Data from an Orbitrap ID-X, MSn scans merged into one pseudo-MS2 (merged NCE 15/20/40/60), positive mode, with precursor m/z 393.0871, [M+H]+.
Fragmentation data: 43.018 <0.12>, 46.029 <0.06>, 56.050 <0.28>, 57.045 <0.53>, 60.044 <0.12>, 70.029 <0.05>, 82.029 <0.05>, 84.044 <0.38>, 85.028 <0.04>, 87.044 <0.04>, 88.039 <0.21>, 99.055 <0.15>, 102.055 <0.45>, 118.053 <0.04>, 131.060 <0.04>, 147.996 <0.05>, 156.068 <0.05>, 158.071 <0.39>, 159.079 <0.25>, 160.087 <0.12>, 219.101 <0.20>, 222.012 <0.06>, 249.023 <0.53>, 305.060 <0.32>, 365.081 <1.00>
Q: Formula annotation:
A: C16H14ClFN6O3
Q: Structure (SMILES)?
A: NC(CC(=O)O)Cn1nnc(-c2ccc(Oc3ncc(Cl)cc3F)cc2)n1
